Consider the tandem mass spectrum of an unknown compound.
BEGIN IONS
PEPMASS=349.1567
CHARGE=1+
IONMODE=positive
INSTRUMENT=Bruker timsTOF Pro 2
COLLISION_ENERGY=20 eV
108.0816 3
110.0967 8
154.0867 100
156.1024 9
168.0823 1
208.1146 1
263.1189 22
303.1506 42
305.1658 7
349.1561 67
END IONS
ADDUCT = [M+H]+
FORMULA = C18H21FN2O4
SMILES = O=C(O)C1CCC(C(=O)N2CCOc3ccc(F)cc3C2)N1C1CC1
